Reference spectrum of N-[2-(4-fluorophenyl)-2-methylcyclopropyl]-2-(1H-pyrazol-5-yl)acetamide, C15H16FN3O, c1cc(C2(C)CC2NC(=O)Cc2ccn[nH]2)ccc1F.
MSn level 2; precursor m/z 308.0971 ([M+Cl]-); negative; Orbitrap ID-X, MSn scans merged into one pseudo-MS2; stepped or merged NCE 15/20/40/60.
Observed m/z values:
41.9984 222 CNO-
81.0456 650 C4H5N2-
107.0251 108 C5H3N2O-
272.1198 565 C15H15FN3O-
308.0968 999
